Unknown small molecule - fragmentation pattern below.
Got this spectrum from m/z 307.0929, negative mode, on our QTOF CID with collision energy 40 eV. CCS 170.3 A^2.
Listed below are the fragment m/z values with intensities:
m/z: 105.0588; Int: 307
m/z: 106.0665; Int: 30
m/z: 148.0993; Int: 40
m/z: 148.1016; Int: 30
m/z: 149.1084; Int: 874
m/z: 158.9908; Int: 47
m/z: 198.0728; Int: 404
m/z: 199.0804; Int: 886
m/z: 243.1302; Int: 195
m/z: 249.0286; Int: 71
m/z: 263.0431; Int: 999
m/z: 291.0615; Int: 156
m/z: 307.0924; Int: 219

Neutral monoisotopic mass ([M-H]-): 307.0929 + 1.0073 = 308.1002 Da
51 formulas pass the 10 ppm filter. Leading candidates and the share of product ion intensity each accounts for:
C8H17FN8S2 0.0 ppm, 93%
C7H19ClF2N6OS +1.3 ppm, 93%
C12H18F2N2O3S -1.4 ppm, 93%
C15H17FN2O2S +2.3 ppm, 97%
C12H15F3N2O4 +5.8 ppm, 92%
Fragment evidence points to C15H17FN2O2S; deviation +2.3 ppm, 8 rings plus double bonds.
Working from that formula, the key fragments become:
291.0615 C14H12FN2O2S-, loss of CH4
263.0431 C13H10FNO2S-, loss of C2H6N
249.0286 C12H8FNO2S-, loss of C3H8N
149.1084 C9H13N2-, loss of C6H3FO2S
148.0993 C9H12N2-, loss of C6H4FO2S
106.0665 C7H8N-, loss of C8H8FNO2S
105.0588 C7H7N-, loss of C8H9FNO2S
Likely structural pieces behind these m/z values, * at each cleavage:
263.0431 *Cc1cccc(NS(=O)(=O)c2cccc(F)c2)c1
249.0286 *c1cccc(NS(=O)(=O)c2cccc(F)c2)c1
149.1084 *Nc1cccc(CN(C)C)c1
148.0993 *Nc1cccc(CN(C)C)c1
Structure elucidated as N(C)(C)Cc1cccc(NS(=O)(=O)c2cccc(F)c2)c1; its formula is C15H17FN2O2S.
